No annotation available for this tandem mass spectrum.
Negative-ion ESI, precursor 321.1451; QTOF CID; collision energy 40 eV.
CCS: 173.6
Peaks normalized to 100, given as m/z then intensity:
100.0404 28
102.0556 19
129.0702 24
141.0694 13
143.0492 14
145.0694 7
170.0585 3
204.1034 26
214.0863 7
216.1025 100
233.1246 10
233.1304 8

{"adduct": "[M+HCOO]-", "formula": "C15H20N2O3", "groups": "amide; alcohol; benzene ring", "smiles": "CC(=O)N1CCc2ccccc2C1CC(=O)NCCO"}
